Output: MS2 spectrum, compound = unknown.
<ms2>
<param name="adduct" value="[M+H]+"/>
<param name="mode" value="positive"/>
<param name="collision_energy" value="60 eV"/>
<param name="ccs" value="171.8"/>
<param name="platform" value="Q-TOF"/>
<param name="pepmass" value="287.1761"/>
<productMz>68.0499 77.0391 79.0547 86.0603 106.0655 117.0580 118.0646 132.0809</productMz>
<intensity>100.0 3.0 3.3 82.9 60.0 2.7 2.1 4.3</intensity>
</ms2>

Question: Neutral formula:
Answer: C17H22N2O2
Question: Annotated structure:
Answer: OC1CNC(C(=O)N2CC3(CCCC3)c3ccccc32)C1
